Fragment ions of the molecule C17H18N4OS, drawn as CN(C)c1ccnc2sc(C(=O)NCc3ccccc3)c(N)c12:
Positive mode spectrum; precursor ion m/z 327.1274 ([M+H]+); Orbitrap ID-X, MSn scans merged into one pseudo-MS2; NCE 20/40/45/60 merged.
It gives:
327.1269 999
220.0540 806
192.0589 783
191.0273 82
178.0432 148
176.0276 62
165.0480 180
164.0401 76
158.0711 79
151.0322 63
150.0244 96
149.0707 147
135.0135 57
131.0602 193
124.0214 49
104.0493 74
